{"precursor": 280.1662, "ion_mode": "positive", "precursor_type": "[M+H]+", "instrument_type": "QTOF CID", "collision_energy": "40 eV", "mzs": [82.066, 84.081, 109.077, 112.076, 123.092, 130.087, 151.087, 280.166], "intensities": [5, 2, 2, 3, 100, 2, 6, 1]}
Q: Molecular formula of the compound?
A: C14H21N3O3
Q: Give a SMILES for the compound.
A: Cc1nn(C)c(C)c1CC(=O)N1CCC(C(=O)O)CC1
